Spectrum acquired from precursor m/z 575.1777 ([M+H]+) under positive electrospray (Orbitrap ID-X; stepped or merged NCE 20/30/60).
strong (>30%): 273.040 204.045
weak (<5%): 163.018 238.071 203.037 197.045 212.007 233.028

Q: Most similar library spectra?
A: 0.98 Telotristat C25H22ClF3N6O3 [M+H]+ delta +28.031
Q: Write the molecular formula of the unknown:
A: C27H26ClF3N6O3
Q: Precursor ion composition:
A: C27H27ClF3N6O3+
Q: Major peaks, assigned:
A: 273.040 C12H9ClF3N2+
Q: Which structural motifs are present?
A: ester; primary amine; benzene ring; pyrazole; pyrimidine; trifluoromethyl; aryl chloride
Q: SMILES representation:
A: CCOC(=O)C(N)Cc1ccc(-c2cc(OC(c3ccc(Cl)cc3-n3ccc(C)n3)C(F)(F)F)nc(N)n2)cc1
Q: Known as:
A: Telotristat ethyl
